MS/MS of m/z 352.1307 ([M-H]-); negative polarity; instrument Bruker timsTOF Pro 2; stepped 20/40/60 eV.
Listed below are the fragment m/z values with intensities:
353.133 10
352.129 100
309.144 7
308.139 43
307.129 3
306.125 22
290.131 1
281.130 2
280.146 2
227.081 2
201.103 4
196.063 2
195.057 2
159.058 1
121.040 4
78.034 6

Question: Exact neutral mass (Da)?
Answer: 353.1376
Question: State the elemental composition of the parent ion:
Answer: C19H18N3O4-
Question: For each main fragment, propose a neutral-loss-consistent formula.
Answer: 308.139 C18H18N3O2-; 306.125 C18H16N3O2-; 78.034 C5H4N-
Question: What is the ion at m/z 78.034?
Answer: C5H4N-
Question: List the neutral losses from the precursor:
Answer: CO2 (carbon dioxide) to 308.139; CH2O2 (formic acid (or H2O + CO)) to 306.125
Question: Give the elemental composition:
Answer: C19H19N3O4
Question: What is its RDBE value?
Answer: 12
Question: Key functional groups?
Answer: carboxylic acid; amide; benzene ring; pyridine; piperidine
Question: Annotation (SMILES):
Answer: O=C(Nc1cccc(C(=O)N2CCCCC2C(=O)O)c1)c1cccnc1
Question: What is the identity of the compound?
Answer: (2S)-1-[3-(pyridine-3-amido)benzoyl]piperidine-2-carboxylic acid
